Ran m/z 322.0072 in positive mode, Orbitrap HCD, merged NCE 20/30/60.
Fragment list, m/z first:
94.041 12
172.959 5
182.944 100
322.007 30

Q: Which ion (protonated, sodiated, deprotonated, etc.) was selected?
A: [M+H]+
Q: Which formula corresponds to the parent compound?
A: C14H12BrNO3
Q: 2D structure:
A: Cc1cc(OC(=O)c2ccccc2Br)cc(=O)n1C
Q: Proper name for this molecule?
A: 1,6-dimethyl-2-oxo-1,2-dihydro-4-pyridinyl 2-bromobenzoate
